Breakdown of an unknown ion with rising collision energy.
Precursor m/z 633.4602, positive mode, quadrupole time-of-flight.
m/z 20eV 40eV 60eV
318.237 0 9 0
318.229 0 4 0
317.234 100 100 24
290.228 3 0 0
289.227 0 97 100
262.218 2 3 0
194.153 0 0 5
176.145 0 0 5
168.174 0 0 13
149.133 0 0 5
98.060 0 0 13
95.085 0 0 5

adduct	[2M+H]+
fragments	317.234 C18H29N4O+; 168.174 C11H22N+; 98.060 C5H8NO+
formula	C18H28N4O
name	5-[2-(2-cyclopentylethyl)pyrrolidine-1-carbonyl]-4,5,6,7-tetrahydro-1H-1,2,3-benzotriazole
smiles	O=C(C1CCc2[nH]nnc2C1)N1CCCC1CCC1CCCC1
